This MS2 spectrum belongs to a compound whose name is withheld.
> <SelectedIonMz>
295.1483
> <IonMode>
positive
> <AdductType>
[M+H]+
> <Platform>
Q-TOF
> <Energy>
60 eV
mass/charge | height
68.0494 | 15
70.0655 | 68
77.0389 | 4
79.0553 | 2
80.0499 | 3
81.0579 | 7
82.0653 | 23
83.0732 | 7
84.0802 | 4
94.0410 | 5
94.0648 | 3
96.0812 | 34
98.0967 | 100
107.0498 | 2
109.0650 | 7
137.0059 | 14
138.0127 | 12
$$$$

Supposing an [M+H]+ ion, M works out to 295.1483 - 1.0073 = 294.1410 Da.
Even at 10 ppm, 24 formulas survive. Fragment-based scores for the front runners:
C10H17F3N6O -1.9 ppm, 96%
C13H16F2N6 +1.9 ppm, 96%
C15H22N2O2S +2.8 ppm, 100%
C12H20F2N2O4 +6.5 ppm, 99%
C10H20F2N6S -9.5 ppm, 96%
Selected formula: C15H22N2O2S (error +2.8 ppm, RDBE 6).
Sub-formulas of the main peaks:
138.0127 C7H6OS+, loss of C8H17N2O
137.0059 C7H5OS+, loss of C8H18N2O
98.0967 C6H12N+, loss of C9H11NO2S
96.0812 C6H10N+, loss of C9H13NO2S
82.0653 C5H8N+, loss of C10H15NO2S
70.0655 C4H8N+, loss of C11H15NO2S
68.0494 C4H6N+, loss of C11H17NO2S
Substructure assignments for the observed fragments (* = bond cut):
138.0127 *Sc1cccc(OC)c1
137.0059 *Sc1cccc(OC)c1
98.0967 *C1CCCN(C)C1
96.0812 *C1CCCN(C)C1
Spectrum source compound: COc1cccc(SCC(=O)NC2CCCN(C)C2)c1, C15H22N2O2S.
